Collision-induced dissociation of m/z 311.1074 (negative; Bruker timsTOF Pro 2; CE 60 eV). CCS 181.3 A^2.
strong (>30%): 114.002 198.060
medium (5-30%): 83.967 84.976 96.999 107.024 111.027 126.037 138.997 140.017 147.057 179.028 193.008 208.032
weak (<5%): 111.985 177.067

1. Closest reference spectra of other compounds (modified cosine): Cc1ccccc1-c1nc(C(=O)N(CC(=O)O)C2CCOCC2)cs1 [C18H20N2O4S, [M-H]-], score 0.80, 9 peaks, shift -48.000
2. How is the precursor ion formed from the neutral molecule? [M-H]-
3. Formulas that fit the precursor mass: C14H20N2O4S (+1.0 ppm), C16H22Cl2N2 (-4.3 ppm), C13H25ClO4S (-4.9 ppm), C10H20N2O9 (-7.1 ppm), C16H18F2O4 (-8.5 ppm); 51 CHNOPSFCl formulas within 10 ppm
4. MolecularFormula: C14H20N2O4S
5. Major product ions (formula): 193.008 C8H5N2O2S-, 140.017 C6H6NOS-, 138.997 C5H3N2OS-, 126.037 C6H8NS-, 114.002 C4H4NOS-
6. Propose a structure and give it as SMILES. CC(C)c1nc(C(=O)N(CC(=O)O)C2CCOCC2)cs1
